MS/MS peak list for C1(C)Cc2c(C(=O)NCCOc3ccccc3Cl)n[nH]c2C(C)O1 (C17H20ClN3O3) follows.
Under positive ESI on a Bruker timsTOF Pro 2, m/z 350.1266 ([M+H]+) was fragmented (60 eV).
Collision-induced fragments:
67.0194 2
77.0397 9 C6H5+
80.0510 4
134.0719 14 C7H8N3+
135.0559 100 C7H7N2O+
178.0982 6 C9H12N3O+
179.0822 14 C9H11N2O2+
CCS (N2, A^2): 182.8
